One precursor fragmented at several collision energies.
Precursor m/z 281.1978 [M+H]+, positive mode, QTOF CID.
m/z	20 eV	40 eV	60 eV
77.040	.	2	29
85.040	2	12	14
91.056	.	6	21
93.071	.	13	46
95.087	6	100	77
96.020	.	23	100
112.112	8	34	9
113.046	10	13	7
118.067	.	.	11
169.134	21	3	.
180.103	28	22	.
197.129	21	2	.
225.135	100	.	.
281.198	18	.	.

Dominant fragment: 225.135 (C10H17N4O2+) at low energy, 96.020 (C3H2N3O+) at high energy.
Fragments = 225.135 C10H17N4O2+, 118.067 C8H8N+, 113.046 C3H5N4O+, 112.112 C7H14N+, 96.020 C3H2N3O+, 95.087 C7H11+, 93.071 C7H9+, 91.056 C7H7+
Formula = C14H24N4O2
Smiles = CC(C)(C)n1cc(C(=O)NC(CO)C2CCCC2)nn1
Name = 1-tert-butyl-N-(1-cyclopentyl-2-hydroxyethyl)-1H-1,2,3-triazole-4-carboxamide
